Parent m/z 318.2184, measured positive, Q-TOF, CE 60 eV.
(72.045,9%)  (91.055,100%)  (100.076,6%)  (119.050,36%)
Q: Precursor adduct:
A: [M+H]+
Q: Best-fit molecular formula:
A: C18H27N3O2
Q: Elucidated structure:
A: CCN(CC)C(=O)N1CCC(NC(=O)c2ccccc2C)CC1
Q: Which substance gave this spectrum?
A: N,N-diethyl-4-(2-methylbenzamido)piperidine-1-carboxamide
